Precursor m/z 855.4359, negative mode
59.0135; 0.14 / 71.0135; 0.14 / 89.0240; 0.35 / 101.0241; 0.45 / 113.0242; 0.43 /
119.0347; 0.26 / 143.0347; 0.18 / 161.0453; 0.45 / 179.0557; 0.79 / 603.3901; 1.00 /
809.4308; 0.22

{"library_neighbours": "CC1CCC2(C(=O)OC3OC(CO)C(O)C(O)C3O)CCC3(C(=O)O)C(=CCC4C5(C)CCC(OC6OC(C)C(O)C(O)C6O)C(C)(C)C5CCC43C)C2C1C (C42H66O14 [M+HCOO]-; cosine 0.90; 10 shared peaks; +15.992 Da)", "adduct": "[M+HCOO]-", "formula": "C42H66O15", "precursor_ion": "C43H67O17-", "fragments": "603.3901 C35H55O8-, 179.0557 C6H11O6-, 161.0453 C6H9O5-", "diagnostic_ions": "113.0242 = hexuronic-acid or hexose ring fragment, 59.0135 = acetate or sugar cross-ring ion", "class": "Prenol lipids / Terpene glycosides", "np_class": "Terpenoids; Triterpenoids; Ursane and Taraxastane triterpenoids", "smiles": "CC1CCC2(C(=O)OC3OC(CO)C(O)C(O)C3O)CCC3(C(=O)O)C(=CCC4C5(C)CCC(OC6OC(CO)C(O)C(O)C6O)C(C)(C)C5CCC43C)C2C1C", "main_family": "Rubiaceae", "instrument": "Orbitrap ID-X", "collision_energy": "NCE 15%"}
